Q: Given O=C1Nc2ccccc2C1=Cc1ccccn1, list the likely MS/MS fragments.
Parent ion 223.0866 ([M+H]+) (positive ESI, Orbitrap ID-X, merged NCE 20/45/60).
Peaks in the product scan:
78.0336 7 C5H4N+
96.0442 23
117.0571 5 C8H7N+
167.0731 4
168.0809 6
195.0919 31 C13H11N2+
205.0763 52 C14H9N2+
223.0870 100 C14H11N2O+
